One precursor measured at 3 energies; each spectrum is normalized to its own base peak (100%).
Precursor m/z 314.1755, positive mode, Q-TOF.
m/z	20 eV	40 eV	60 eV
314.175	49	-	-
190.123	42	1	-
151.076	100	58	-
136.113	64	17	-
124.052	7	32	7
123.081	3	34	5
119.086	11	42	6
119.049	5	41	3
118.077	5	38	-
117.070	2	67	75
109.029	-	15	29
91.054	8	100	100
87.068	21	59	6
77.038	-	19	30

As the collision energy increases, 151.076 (C9H11O2+) gives way to 91.054 (C7H7+) as the dominant ion.
Adduct: [M+H]+
Formula: C19H23NO3
Smiles: COc1ccc(OC(C)C(=O)NCCCc2ccccc2)cc1
